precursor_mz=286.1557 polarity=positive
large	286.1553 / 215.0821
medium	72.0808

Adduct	[M+H]+
Formula	C16H19N3O2
Precursor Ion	C16H20N3O2+
Groups	amide; methoxy; benzene ring; imidazole
Smiles	C1(C)CN(C(=O)c2nc(-c3cccc(OC)c3)[nH]c2C)C1
Instrument	Bruker timsTOF Pro 2
Collision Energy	20 eV
Ccs	172.8
